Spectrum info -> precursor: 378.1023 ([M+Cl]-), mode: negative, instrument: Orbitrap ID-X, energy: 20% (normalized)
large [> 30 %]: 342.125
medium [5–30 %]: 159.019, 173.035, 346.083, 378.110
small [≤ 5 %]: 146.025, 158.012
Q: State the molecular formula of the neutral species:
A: C21H17N3O2
Q: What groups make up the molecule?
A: imide; nitrile; benzene ring; indole
Q: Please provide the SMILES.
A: N#Cc1ccc2[nH]cc(CCCCN3C(=O)c4ccccc4C3=O)c2c1
